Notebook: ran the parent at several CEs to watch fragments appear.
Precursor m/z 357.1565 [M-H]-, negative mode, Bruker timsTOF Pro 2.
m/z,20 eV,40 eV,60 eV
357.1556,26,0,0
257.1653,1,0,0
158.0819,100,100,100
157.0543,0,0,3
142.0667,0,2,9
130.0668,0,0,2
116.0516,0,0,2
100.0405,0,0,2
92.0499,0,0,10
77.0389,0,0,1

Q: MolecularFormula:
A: C18H22N4O4
Q: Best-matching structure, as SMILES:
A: Cc1c(CC(=O)N(CC(=O)O)C2CCOCC2)nnn1-c1ccccc1
Q: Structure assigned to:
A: 2-[2-(5-methyl-1-phenyl-1H-1,2,3-triazol-4-yl)-N-(oxan-4-yl)acetamido]acetic acid
